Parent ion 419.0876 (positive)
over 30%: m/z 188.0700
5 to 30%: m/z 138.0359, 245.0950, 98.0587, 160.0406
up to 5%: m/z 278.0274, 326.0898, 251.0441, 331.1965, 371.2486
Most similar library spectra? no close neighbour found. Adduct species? [M+Na]+. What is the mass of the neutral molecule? 396.0989. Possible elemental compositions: C20H17ClN4O3 (-1.4 ppm), C13H11F3N10O2 (-8.8 ppm), C10H20F3N4O7P (-9.6 ppm); 201 CHNOPSFCl formulas within 10 ppm. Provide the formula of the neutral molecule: C20H17ClN4O3. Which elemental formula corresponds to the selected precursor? C20H17ClN4NaO3+. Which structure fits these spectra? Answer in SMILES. CNC(=O)C1CN(C(=O)c2ccccc2-c2nc(-c3cccc(Cl)c3)no2)C1. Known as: 1-{2-[3-(3-chlorophenyl)-1,2,4-oxadiazol-5-yl]benzoyl}-N-methylazetidine-3-carboxamide. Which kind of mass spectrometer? Bruker timsTOF Pro 2. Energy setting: 40 eV. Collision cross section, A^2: 256.1.
